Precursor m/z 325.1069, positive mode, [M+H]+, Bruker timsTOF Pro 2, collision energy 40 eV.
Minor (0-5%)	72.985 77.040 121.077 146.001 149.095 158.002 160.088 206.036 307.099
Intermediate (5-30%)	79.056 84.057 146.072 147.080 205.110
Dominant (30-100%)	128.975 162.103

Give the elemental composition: C14H17ClN4O3
Which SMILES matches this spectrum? Cn1cnnc1C1CC(O)C(CNC(=O)c2ccc(Cl)o2)C1
